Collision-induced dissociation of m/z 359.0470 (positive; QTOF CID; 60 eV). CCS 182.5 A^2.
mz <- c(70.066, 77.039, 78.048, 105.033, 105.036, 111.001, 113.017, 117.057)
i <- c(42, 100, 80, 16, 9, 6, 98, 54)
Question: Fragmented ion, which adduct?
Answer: [M+H]+
Question: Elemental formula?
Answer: C14H15ClN2O5S
Question: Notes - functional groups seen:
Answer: carboxylic acid; lactam; sulfonamide; benzene ring; aryl chloride
Question: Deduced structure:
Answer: Cc1c(C(=O)O)cc(Cl)cc1S(=O)(=O)N1CC(=O)N(C2CC2)C1
